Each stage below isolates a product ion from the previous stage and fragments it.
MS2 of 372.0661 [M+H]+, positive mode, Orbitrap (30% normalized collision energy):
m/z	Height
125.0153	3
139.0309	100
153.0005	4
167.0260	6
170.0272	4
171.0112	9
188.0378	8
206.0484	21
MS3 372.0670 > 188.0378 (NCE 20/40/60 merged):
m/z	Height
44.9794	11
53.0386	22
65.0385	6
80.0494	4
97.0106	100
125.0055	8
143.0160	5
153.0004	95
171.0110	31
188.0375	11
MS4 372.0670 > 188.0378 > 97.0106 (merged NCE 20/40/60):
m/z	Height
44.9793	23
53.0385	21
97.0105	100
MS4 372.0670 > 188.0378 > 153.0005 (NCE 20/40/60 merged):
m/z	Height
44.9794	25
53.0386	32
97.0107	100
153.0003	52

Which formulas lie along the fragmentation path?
C16H19ClNO5S+ -(C9H9ClO2)-> C7H10NO3S+ -(C2H5NO3)-> C5H5S+
C16H19ClNO5S+ -(C9H9ClO2)-> C7H10NO3S+ -(H5NO)-> C7H5O2S+
{"formula": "C16H18ClNO5S", "smiles": "O=C(O)C1CCS(=O)(=O)C12CN(C(=O)CCc1ccccc1Cl)C2"}
